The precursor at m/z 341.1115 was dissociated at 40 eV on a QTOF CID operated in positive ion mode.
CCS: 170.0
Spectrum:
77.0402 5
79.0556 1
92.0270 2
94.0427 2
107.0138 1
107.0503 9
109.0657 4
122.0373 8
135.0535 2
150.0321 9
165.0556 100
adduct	[M+H]+
formula	C16H15F3N2O3
smiles	COc1ccc(OC)c(C(=O)N(CC(F)(F)F)c2ccccn2)c1
